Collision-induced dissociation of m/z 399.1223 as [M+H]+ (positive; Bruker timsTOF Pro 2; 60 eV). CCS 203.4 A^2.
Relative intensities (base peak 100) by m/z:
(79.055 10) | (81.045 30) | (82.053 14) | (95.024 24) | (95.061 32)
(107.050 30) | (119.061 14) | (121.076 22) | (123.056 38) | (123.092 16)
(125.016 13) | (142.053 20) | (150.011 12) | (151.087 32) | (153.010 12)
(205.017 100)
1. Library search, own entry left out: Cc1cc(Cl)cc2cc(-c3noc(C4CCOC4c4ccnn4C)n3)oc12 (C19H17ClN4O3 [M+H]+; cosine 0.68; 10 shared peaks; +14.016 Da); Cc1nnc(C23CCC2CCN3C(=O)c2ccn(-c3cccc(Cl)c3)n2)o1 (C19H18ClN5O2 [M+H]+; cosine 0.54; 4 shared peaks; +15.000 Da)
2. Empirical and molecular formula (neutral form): C20H19ClN4O3
3. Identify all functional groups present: benzene ring; furan; pyrazole; aryl chloride
4. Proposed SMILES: CCn1nccc1C1OCCC1c1nc(-c2cc3cc(Cl)cc(C)c3o2)no1
